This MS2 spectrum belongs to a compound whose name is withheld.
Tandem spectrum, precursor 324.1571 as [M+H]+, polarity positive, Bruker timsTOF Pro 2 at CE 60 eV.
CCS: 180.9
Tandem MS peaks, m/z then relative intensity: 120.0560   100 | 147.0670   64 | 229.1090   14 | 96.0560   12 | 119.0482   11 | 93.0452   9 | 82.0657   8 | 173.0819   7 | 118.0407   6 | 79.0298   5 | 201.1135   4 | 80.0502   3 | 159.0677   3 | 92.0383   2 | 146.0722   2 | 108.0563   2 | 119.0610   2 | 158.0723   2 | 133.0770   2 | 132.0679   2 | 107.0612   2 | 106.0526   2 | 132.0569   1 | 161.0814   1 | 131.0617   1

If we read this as [M+H]+, the neutral should be 324.1571 - 1.0073 = 323.1498 Da.
formula_candidates=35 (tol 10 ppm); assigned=C16H17N7O; error=+1.1 ppm; rdbe=12
Working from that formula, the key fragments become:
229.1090 C12H13N4O+, loss of C4H5N3
201.1135 C11H13N4+, loss of C5H5N3O
173.0819 C9H9N4+, loss of C7H9N3O
147.0670 C7H7N4+, loss of C9H11N3O
120.0560 C6H6N3+, loss of C10H12N4O
118.0407 C6H4N3+, loss of C10H14N4O
96.0560 C4H6N3+, loss of C12H12N4O
82.0657 C5H8N+, loss of C11H10N6O
79.0298 C4H3N2+, loss of C12H15N5O
Substructures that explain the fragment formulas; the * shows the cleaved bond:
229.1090 *C(=O)C1CCN(c2ccc3nccn3n2)CC1
201.1135 *C1CCN(c2ccc3nccn3n2)CC1
120.0560 *c1ccc2nccn2n1
118.0407 *c1ccc2nccn2n1
Annotation: O=C(Nc1ncccn1)C1CCN(c2ccc3nccn3n2)CC1, C16H17N7O
